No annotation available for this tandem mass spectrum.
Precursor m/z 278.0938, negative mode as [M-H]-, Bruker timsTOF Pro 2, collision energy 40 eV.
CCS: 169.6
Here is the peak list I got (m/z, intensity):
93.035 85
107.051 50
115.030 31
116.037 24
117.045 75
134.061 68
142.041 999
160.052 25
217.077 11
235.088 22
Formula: C16H13N3O2
Name: N-(2,3-dihydro-1-benzofuran-3-yl)-1H-1,3-benzodiazole-5-carboxamide
Smiles: O=C(NC1COc2ccccc21)c1ccc2[nH]cnc2c1
